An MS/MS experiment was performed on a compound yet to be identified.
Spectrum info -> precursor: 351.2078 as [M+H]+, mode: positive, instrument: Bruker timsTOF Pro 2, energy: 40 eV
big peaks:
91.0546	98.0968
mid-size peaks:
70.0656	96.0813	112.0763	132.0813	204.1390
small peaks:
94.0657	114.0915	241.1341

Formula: C22H26N2O2
Name: 2-[4-(benzyloxy)piperidin-1-yl]-1-(2,3-dihydro-1H-indol-1-yl)ethan-1-one
Smiles: O=C(CN1CCC(OCc2ccccc2)CC1)N1CCc2ccccc21
